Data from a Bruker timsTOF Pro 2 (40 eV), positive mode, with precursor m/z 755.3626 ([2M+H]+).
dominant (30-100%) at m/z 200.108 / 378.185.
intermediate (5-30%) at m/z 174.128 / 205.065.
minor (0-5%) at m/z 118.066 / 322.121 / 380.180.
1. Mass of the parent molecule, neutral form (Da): 377.1773
2. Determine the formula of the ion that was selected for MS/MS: C38H55N6O6S2+
3. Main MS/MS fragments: 200.108 C13H14NO+; 174.128 C12H16N+; 118.066 C8H8N+
4. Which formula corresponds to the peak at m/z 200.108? C13H14NO+
5. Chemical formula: C19H27N3O3S
6. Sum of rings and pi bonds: 8
7. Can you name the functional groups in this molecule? amide; sulfonamide; benzene ring; indole; piperidine
8. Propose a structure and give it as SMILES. CC(C)(C)c1ccc2cc(C(=O)NC3CCCN(S(C)(=O)=O)C3)[nH]c2c1
